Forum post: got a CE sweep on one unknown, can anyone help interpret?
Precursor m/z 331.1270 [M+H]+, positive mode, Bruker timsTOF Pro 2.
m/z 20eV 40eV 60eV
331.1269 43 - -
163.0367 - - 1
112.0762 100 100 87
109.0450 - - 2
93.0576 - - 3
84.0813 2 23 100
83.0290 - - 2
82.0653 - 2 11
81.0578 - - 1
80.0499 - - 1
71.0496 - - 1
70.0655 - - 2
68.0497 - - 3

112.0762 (C6H10NO+) rules the low-energy spectrum, and 84.0813 (C5H10N+) rules the high-energy one.
Fragments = 112.0762 C6H10NO+, 84.0813 C5H10N+, 82.0653 C5H8N+
Formula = C15H17F3N2O3
Smiles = CN1C(=O)CCCC1C(=O)Nc1cccc(OCC(F)(F)F)c1
Name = 1-methyl-6-oxo-N-[3-(2,2,2-trifluoroethoxy)phenyl]piperidine-2-carboxamide
